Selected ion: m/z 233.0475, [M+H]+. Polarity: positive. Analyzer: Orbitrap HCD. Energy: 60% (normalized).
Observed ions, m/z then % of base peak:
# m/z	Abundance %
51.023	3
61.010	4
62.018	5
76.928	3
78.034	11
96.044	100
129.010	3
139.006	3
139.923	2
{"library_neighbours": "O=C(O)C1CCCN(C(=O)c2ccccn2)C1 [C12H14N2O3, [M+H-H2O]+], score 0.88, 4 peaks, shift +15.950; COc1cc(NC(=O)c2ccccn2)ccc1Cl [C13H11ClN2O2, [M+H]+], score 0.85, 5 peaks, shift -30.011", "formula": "C12H9ClN2O", "rdbe": "9", "groups": "amide, benzene ring, pyridine, aryl chloride", "smiles": "O=C(Nc1cccc(Cl)c1)c1ccccn1", "name": "2-picolinic-acid 3-chloroaniline"}
